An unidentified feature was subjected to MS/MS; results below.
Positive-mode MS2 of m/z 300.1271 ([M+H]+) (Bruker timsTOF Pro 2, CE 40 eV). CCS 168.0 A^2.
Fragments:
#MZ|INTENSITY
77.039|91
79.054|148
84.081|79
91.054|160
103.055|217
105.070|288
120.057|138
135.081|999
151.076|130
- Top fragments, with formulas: 135.081 C9H11O+; 120.057 C8H8O+; 105.070 C8H9+; 103.055 C8H7+; 91.054 C7H7+
- Deduce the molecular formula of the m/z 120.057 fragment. C8H8O+
- Precursor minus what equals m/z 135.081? C5H11NO3S
- Give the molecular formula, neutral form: C14H21NO4S
- Unsaturation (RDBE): 5
- Anyone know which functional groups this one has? methoxy, sulfonamide, benzene ring
- Assigned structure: COc1cc(C)c(S(=O)(=O)NCC2CCCO2)cc1C
